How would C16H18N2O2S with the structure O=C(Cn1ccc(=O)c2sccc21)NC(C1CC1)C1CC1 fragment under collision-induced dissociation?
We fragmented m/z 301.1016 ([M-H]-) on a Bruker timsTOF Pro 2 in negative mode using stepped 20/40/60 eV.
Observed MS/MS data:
Abundant: 164.0175. Less abundant: 134.0062,136.0227,150.0015,301.1017. Low abundance: 131.0378,163.0088.
CCS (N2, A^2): 171.3
